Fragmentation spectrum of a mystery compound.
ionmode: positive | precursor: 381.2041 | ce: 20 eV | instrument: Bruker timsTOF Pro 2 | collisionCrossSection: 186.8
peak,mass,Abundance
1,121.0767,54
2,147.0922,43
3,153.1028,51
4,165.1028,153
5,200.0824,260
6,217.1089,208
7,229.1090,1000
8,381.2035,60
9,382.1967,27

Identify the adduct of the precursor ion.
[M+H]+
Neutral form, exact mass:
380.1961
Precursor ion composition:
C20H25N6O2+
Fragment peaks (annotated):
229.1090 C12H13N4O+, 217.1089 C11H13N4O+, 200.0824 C11H10N3O+, 165.1028 C9H13N2O+, 121.0767 C7H9N2+
Assignment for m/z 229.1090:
C12H13N4O+
Neutral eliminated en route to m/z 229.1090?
C8H12N2O
Identify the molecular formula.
C20H24N6O2
double_bond_equivalents:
12
Structural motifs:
amide, pyridine, pyrazole
Inferred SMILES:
CCc1c(C(=O)NCC2CCCOC2c2cn[nH]c2)cnn1-c1ccccn1
